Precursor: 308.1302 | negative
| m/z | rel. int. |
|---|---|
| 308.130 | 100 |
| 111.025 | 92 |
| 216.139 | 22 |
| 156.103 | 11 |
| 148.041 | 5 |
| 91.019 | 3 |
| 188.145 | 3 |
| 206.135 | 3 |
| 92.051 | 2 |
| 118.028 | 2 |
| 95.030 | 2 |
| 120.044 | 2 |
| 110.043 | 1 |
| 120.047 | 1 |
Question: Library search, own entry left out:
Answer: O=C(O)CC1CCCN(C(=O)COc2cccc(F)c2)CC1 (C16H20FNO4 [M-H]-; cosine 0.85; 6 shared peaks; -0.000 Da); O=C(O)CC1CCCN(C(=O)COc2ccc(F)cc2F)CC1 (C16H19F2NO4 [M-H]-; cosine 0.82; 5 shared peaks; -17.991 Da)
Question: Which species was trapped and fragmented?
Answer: [M-H]-
Question: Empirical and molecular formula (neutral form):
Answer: C16H20FNO4
Question: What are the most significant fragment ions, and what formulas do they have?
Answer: 216.139 C14H18NO-, 156.103 C8H14NO2-, 148.041 C8H6NO2-, 111.025 C6H4FO-, 91.019 C6H3O-
Question: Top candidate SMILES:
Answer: O=C(O)CC1CCCN(C(=O)COc2ccccc2F)CC1
Question: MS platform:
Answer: Bruker timsTOF Pro 2
Question: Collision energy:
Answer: stepped 20/40/60 eV
Question: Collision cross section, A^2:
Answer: 181.7
